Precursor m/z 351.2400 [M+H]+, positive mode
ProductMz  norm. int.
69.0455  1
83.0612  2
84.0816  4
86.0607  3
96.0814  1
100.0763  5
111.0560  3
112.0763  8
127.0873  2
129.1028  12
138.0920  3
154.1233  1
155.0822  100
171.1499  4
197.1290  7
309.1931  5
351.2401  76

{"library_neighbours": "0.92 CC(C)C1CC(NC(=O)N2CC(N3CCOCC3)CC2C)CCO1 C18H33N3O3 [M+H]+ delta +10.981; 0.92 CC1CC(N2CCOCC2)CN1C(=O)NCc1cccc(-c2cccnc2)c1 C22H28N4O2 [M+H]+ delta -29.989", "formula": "C18H30N4O3", "fragments": "197.1290 C10H17N2O2+; 155.0822 C7H11N2O2+; 129.1028 C6H13N2O+; 112.0763 C6H10NO+; 100.0763 C5H10NO+", "smiles": "Cc1noc(C)c1C(C)CNC(=O)N1CC(N2CCOCC2)CC1C", "instrument": "Bruker timsTOF Pro 2", "collision_energy": "20/40/60 eV combined", "ccs": "173.8"}
